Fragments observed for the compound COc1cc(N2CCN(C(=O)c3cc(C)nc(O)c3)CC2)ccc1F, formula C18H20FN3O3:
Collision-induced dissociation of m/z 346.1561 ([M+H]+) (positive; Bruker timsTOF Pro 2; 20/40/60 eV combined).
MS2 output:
80.050 0.04
108.045 0.39
136.040 0.45
153.059 0.02
168.083 0.12
179.082 0.02
187.086 0.02
205.098 0.06
209.110 0.08
303.115 0.17
346.157 1.00
